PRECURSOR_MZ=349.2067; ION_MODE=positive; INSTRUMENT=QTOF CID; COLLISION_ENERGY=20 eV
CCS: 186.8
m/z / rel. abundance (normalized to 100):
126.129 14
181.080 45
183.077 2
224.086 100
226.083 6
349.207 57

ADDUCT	[M+H]+
FORMULA	C18H28N4OS
GROUPS	aniline nitrogen; urea; pyrrolidine; thiazole
SMILES	O=C(NCCc1csc(N2CCCC2)n1)N1CCC2CCCCC21
